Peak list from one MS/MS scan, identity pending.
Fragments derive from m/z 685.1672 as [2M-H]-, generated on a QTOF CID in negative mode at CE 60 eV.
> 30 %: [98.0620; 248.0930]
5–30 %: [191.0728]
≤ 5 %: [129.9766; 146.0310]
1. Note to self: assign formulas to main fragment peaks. 248.0930 C13H14NO4-; 98.0620 C5H8NO-
2. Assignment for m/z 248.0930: C13H14NO4-
3. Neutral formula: C15H15F2NO6
4. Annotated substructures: carboxylic acid; amide; benzene ring
5. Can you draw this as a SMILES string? CN(Cc1cc2c(cc1OC(F)F)OCO2)C(=O)C1(C(=O)O)CC1
